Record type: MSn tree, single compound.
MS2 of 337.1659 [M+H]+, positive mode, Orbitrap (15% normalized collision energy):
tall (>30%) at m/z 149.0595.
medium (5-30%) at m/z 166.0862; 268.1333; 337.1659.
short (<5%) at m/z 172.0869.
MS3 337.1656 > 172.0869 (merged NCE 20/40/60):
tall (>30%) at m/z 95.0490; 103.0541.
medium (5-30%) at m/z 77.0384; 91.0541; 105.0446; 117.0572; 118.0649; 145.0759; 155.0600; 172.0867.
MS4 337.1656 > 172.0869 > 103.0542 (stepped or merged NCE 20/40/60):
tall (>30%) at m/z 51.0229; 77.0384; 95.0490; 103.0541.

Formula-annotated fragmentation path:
C19H21N4O2+ -(C9H11NO2)-> C10H10N3+ -(C2H3N3)-> C8H7+
Assigned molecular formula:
C19H20N4O2
Give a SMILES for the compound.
O(CC)c1ccc(C(=O)NC(Cn2nccn2)c2ccccc2)cc1
